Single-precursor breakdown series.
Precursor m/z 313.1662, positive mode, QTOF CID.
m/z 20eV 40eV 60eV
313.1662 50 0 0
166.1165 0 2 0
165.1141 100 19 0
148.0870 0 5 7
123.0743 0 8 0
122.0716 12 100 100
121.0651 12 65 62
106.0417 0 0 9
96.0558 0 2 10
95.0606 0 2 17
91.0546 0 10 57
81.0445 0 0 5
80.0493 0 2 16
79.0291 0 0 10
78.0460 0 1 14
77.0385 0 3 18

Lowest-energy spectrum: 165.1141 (C8H13N4+) on top. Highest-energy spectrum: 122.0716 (C6H8N3+) on top.
Which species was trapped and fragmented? [M+H]+. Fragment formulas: 165.1141 C8H13N4+, 122.0716 C6H8N3+, 121.0651 C8H9O+, 95.0606 C5H7N2+, 91.0546 C7H7+, 80.0493 C5H6N+, 78.0460 C6H6+, 77.0385 C6H5+. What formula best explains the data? C17H20N4O2. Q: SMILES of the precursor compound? c1ccnc(N2CCN(C(=O)Cc3cccc(OC)c3)CC2)n1.
